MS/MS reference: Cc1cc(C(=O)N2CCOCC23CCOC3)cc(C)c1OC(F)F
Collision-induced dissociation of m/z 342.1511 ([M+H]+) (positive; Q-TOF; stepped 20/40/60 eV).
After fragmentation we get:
77.0395 = 0.06,
83.0499 = 0.03 C5H7O+,
91.0549 = 0.03,
103.0547 = 0.06 C8H7+,
121.0653 = 0.05 C8H9O+,
123.0610 = 0.13 C8H8F+,
149.0603 = 0.46,
199.0575 = 1.00 C10H9F2O2+,
342.1524 = 0.99 C17H22F2NO4+
Ion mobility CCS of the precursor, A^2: 178.5
